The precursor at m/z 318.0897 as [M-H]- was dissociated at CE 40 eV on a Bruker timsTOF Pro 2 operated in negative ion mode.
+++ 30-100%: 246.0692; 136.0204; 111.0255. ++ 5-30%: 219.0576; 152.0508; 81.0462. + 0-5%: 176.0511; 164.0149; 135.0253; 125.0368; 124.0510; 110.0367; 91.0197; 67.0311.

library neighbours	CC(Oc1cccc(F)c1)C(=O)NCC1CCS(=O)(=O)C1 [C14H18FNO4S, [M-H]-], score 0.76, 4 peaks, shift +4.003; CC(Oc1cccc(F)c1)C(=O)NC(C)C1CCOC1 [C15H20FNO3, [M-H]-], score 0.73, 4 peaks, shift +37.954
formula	C15H14FN3O4
fragments	246.0692 C12H9FN3O2-; 136.0204 C7H3FNO-; 111.0255 C6H4FO-
groups	carboxylic acid, amide, benzene ring, pyrazole, aryl fluoride
smiles	Cn1ncc(C(=O)O)c1C(=O)NC1CCOc2ccc(F)cc21
name	5-[(6-fluoro-3,4-dihydro-2H-1-benzopyran-4-yl)carbamoyl]-1-methyl-1H-pyrazole-4-carboxylic acid
